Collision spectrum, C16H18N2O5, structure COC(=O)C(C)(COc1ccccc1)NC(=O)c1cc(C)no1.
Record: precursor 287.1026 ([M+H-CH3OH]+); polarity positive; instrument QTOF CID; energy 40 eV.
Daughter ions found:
large, >30%: [82.030 [C4H4NO+], 91.054 [C7H7+], 105.070 [C8H9+], 110.024 [C5H4NO2+], 115.055 [C9H7+], 161.060 [C10H9O2+]]
medium, 5-30%: [79.055 [C6H7+], 103.054 [C8H7+], 117.070 [C9H9+], 121.028, 133.065 [C9H9O+]]
small, <5%: [77.040 [C6H5+], 143.048 [C10H7O+], 170.055, 175.066]
Collision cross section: 162.0
